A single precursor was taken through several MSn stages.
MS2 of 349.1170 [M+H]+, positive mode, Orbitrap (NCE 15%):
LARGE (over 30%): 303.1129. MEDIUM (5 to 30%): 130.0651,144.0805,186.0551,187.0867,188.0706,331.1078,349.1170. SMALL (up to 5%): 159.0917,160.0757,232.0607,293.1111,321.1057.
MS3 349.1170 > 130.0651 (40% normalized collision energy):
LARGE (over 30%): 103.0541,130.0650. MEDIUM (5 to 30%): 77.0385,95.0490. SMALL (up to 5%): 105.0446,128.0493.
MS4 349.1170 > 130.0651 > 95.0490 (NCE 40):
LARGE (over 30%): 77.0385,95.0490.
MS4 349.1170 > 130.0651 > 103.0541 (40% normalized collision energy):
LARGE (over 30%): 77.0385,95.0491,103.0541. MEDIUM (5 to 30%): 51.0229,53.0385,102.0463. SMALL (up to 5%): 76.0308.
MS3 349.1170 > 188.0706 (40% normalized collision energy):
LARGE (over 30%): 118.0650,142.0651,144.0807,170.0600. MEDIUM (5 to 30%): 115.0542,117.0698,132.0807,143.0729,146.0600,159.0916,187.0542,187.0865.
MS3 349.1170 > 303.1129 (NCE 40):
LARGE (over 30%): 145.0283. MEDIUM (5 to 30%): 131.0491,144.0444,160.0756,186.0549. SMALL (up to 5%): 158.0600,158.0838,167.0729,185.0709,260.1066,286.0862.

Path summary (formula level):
C20H17N2O4+ -(C11H9NO4)-> C9H8N+ -(CHN)-> C8H7+
C20H17N2O4+ -(C9H7NO2)-> C11H10NO2+
C20H17N2O4+ -(CH2O2)-> C19H15N2O2+
FORMULA	C20H16N2O4
CLASS	Organic acids and derivatives > Carboxylic acids and derivatives > Amino acids, peptides, and analogues
SMILES	O=C(NC(Cc1c[nH]c2ccccc12)C(=O)O)c1cc2ccccc2o1
